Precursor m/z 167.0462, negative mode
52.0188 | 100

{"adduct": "[M-H]-", "formula": "C7H8N2O3", "smiles": "CCn1nc(C(=O)O)ccc1=O", "instrument": "Orbitrap ID-X", "collision_energy": "60% (normalized)"}
